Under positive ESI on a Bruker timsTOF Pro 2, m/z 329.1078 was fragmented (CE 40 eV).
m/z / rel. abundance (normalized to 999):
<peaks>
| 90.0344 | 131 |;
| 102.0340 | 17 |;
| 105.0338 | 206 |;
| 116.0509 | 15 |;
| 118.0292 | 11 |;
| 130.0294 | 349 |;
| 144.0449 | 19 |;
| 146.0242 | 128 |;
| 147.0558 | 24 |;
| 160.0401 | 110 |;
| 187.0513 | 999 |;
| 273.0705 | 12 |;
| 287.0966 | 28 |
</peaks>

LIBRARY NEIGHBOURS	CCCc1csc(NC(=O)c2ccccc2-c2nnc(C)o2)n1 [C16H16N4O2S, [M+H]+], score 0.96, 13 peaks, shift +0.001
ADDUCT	[M+H]+
NEUTRAL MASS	328.0994
FORMULA	C16H16N4O2S
RDBE	11
GROUPS	amide; benzene ring; thiazole
SMILES	CCCc1cnc(NC(=O)c2ccccc2-c2nnc(C)o2)s1
NAME	2-(5-methyl-1,3,4-oxadiazol-2-yl)-N-(5-propyl-1,3-thiazol-2-yl)benzamide
